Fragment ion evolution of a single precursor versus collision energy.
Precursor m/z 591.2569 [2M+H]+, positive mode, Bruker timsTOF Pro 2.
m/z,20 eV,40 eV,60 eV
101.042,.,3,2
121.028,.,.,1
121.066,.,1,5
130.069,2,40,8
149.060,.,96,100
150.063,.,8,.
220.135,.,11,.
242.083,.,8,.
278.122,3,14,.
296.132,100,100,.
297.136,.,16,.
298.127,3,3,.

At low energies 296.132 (C15H22NO3S+) dominates the spectrum; 149.060 (C9H9O2+) does so at high energies.
{"fragments": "296.132 C15H22NO3S+; 278.122 C15H20NO2S+; 220.135 C13H18NO2+; 149.060 C9H9O2+; 130.069 C6H12NS+", "formula": "C15H21NO3S", "smiles": "CCOc1cccc(C(=O)N2CCC(C)S(=O)CC2)c1"}
